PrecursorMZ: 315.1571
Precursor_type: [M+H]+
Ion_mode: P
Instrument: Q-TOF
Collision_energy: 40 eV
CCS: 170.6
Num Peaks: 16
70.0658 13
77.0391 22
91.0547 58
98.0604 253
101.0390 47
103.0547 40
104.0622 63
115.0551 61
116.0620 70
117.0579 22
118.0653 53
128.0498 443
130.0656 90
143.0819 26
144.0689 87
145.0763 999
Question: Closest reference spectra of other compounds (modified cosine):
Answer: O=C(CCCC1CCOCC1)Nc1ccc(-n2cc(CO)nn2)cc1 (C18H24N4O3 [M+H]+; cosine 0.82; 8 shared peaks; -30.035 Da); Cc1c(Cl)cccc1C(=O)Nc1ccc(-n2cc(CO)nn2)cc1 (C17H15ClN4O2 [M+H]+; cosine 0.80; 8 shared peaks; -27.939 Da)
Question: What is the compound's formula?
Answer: C15H18N6O2
Question: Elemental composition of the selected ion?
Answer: C15H19N6O2+
Question: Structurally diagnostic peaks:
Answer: 91.0547 = benzyl/tropylium; 77.0391 = phenyl
Question: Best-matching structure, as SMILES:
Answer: CC(NC(=O)C1CCCC(=O)N1)c1ccc(-c2nn[nH]n2)cc1
